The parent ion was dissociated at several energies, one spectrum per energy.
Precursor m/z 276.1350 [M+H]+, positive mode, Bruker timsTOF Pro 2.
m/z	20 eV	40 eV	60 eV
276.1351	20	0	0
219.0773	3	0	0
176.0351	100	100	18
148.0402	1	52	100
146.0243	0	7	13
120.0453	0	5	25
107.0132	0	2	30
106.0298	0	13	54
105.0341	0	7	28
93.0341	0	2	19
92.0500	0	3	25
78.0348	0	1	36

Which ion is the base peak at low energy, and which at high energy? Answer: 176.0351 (C9H6NO3+) and 148.0402 (C8H6NO2+), respectively.
FRAGMENTS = 176.0351 C9H6NO3+, 148.0402 C8H6NO2+, 146.0243 C8H4NO2+, 120.0453 C7H6NO+, 106.0298 C6H4NO+, 105.0341 C7H5O+, 93.0341 C6H5O+, 92.0500 C6H6N+
FORMULA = C14H17N3O3
SMILES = CC1CN(C(=O)c2cccc3c2OCC(=O)N3)CCN1
